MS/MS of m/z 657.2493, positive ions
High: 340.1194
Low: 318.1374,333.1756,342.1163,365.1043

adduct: [2M+Na]+
formula: C14H23NO5S
fragments: 340.1194 C14H23NNaO5S+
instrument: Bruker timsTOF Pro 2
collision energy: stepped 20/40/60 eV
ccs: 243.3
